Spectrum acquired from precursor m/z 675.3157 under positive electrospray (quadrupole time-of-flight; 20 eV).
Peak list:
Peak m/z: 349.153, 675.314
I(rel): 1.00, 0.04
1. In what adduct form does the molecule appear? [2M+Na]+
2. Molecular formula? C19H22N2O3
3. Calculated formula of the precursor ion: C38H44N4NaO6+
4. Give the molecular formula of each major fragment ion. 349.153 C19H22N2NaO3+
